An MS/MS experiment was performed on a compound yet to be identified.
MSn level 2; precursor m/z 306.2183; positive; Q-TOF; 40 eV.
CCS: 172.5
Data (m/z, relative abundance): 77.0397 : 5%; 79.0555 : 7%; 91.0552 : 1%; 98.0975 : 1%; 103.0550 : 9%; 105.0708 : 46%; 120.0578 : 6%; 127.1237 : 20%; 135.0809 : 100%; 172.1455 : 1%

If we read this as [M+H]+, the neutral should be 306.2183 - 1.0073 = 305.2110 Da.
9 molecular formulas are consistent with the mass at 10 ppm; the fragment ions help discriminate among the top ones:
C14H28FN3O3 -1.5 ppm, 18%
C17H27N3O2 +2.3 ppm, 100%
C10H24FN9O +7.3 ppm, 18%
C12H25F2N7 -9.6 ppm, 66%
Second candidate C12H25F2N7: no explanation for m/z 120.0578. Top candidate C17H27N3O2: C6H6N3+.
The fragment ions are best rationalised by C17H27N3O2 (delta +2.3 ppm, RDBE 6).
Major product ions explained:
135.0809 C9H11O+, loss of C8H17N3O
127.1237 C7H15N2+, loss of C10H13NO2
120.0578 C6H6N3+, loss of C11H22O2
105.0708 C8H9+, loss of C9H19N3O2
103.0550 C8H7+, loss of C9H21N3O2
79.0555 C6H7+, loss of C11H21N3O2
77.0397 C6H5+, loss of C11H23N3O2; phenyl
The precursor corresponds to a C17H27N3O2 species with structure CCC(C(N)=O)N1CCN(C(C)c2ccccc2OC)CC1.
